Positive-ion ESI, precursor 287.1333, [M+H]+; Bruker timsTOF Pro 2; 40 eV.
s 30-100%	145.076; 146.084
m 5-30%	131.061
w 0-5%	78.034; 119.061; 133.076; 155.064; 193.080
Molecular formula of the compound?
C15H18N4S
Q: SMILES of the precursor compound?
CCCc1cnc(NCc2c(C)nc3ccccn23)s1
